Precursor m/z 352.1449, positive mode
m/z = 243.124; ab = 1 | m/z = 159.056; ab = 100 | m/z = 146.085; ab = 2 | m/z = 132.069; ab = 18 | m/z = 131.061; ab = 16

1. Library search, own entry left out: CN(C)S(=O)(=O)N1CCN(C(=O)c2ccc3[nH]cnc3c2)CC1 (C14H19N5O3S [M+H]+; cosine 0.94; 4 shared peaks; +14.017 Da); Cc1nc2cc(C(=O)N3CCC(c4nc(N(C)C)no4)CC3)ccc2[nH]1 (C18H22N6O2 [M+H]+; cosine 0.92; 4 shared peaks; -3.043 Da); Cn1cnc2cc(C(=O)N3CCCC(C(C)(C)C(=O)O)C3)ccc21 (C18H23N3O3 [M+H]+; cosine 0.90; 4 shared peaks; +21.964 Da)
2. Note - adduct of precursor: [M+H]+
3. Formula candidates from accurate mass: C17H22ClF4N (-0.2 ppm), C15H21N5O3S (+3.2 ppm), C12H25ClF3N3OS (+4.9 ppm), C14H25NO7S (+7.0 ppm); 65 CHNOPSFCl formulas within 10 ppm
4. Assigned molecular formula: C15H21N5O3S
5. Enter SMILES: CN(C)S(=O)(=O)N1CCN(C(=O)c2ccc3c(c2)ncn3C)CC1
6. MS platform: Bruker timsTOF Pro 2
7. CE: 40 eV
8. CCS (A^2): 186.0
